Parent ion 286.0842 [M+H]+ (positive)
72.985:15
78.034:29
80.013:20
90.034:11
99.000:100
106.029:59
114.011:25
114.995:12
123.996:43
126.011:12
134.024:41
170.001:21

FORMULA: C13H16ClNO4
FRAGMENTS: 134.024 C7H4NO2+; 123.996 C6H3ClN+; 106.029 C6H4NO+
NAME: 2-chloro-5-(2-ethoxybutanamido)benzoic acid
SMILES: N(C(=O)C(CC)OCC)c1ccc(Cl)c(C(=O)O)c1
INSTRUMENT: Bruker timsTOF Pro 2
COLLISION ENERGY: 60 eV
CCS: 167.7
